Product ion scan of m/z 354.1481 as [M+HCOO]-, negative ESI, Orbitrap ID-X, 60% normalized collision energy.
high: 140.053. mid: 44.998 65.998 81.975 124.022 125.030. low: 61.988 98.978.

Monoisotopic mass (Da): 309.1511
Neutral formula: C15H23N3O2S
Can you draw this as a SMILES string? CC(NC(=O)C1CCCC(=O)N1)c1nc(C(C)(C)C)cs1
